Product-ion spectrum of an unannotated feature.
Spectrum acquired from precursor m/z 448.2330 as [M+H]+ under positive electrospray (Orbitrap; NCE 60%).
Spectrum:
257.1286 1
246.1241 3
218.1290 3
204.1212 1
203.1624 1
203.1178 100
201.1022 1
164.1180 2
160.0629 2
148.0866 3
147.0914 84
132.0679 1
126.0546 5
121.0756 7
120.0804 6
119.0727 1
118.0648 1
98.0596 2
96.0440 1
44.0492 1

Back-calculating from [M+H]+, 448.2330 - 1.0073 yields a neutral mass of 447.2257 Da.
Got 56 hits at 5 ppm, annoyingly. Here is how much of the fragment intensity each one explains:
C19H30N9O2P -0.6 ppm, 100%
C17H33N7O5S -1.5 ppm, 100%
C25H29N5O3 -2.9 ppm, 100%
Fragment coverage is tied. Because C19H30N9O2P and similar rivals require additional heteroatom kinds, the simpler C25H29N5O3 is chosen (-2.9 ppm; RDBE 14).
Candidate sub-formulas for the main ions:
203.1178 C12H15N2O+, loss of C13H15N3O2
148.0866 C8H10N3+, loss of C17H20N2O3
147.0914 C9H11N2+, loss of C16H19N3O3
126.0546 C6H8NO2+, loss of C19H22N4O
121.0756 C7H9N2+, loss of C18H21N3O3
120.0804 C8H10N+, loss of C17H20N4O3
Substructures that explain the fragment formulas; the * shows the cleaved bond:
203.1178 *CN(*)c1ccc2c(c1)CCN2C(=O)CC
147.0914 *CCN(CC*)c1ccccn1
120.0804 *c1ccc2c(c1)CCN2*
Spectrum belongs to 1-(1-PROPANOYL-2,3-DIHYDRO-1H-INDOL-5-YL)-4-[4-(PYRIDIN-2-YL)PIPERAZINE-1-CARBONYL]PYRROLIDIN-2-ONE (C25H29N5O3); structure given as c1cc(N2CC(C(=O)N3CCN(c4ccccn4)CC3)CC2=O)cc2c1N(C(=O)CC)CC2.
